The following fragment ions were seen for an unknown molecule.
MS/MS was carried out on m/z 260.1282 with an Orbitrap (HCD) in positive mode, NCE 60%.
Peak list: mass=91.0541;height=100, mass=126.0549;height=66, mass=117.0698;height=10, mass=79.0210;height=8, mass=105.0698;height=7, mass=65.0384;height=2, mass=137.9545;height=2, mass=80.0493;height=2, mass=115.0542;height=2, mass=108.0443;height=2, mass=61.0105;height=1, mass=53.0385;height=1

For [M+H]+ the neutral molecule weighs 260.1282 - 1.0073 = 259.1209.
5 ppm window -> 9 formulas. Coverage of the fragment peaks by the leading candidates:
C15H17NO3 +0.3 ppm, 94%
C12H18FNO4 -4.1 ppm, 89%
C9H18N5O2P +4.3 ppm, 94%
Result: C15H17NO3 (+0.3 ppm, RDBE 8). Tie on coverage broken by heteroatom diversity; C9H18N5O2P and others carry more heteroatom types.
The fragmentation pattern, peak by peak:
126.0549 C6H8NO2+, loss of C9H10O
117.0698 C9H9+, loss of C6H9NO3
105.0698 C8H9+, loss of C7H9NO3
91.0541 C7H7+, loss of C8H11NO3; benzyl/tropylium
Observed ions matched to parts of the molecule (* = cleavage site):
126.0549 *n1ccc(=O)c(O)c1C
117.0698 *CC(*)Cc1ccccc1
105.0698 *C(*)Cc1ccccc1
91.0541 *Cc1ccccc1
Structure: Cc1c(O)c(=O)ccn1C(CO)Cc1ccccc1 (C15H17NO3).
